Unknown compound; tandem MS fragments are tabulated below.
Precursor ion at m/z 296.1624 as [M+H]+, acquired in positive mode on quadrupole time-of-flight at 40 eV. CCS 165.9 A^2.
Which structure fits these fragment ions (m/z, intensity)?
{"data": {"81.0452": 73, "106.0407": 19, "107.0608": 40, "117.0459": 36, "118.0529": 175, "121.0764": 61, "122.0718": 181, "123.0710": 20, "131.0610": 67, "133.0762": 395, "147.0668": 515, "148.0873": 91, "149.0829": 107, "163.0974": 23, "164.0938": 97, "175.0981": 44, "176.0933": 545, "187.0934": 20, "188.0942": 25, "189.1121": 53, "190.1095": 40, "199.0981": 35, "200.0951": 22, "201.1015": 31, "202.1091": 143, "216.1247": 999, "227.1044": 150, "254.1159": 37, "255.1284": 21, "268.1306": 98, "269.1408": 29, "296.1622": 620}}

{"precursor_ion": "C15H18N7+", "formula": "C15H17N7", "smiles": "Cc1nc(N2CCCC2c2ncccn2)c2cnn(C)c2n1"}
